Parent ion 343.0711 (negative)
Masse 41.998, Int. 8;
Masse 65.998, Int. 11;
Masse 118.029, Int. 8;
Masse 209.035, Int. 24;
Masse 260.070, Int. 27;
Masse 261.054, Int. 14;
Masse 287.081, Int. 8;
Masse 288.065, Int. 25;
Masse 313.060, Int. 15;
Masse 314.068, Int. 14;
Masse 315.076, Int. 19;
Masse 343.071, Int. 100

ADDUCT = [M-H]-
CANDIDATE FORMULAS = C14H23Cl2FO2S (+1.1 ppm), C10H18F2N4O3S2 (-1.3 ppm), C13H23ClFO3PS (+1.7 ppm), C20H12N2O4 (-3.9 ppm); 57 CHNOPSFCl formulas within 5 ppm
FORMULA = C20H12N2O4
FRAGMENTS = 315.076 C19H11N2O3-, 313.060 C19H9N2O3-, 288.065 C18H10NO3-, 260.070 C17H10NO2-, 209.035 C12H5N2O2-
NEUTRAL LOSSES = CO (carbon monoxide) to 315.076; CH2O (formaldehyde) to 313.060
DIAGNOSTIC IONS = 41.998 = cyanate
SMILES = N#Cc1c(-c2ccc3c(c2)OCO3)c2c([nH]c1=O)-c1ccccc1OC2
INSTRUMENT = Orbitrap ID-X, MSn scans merged into one pseudo-MS2
COLLISION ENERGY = merged NCE 20/40/45/60
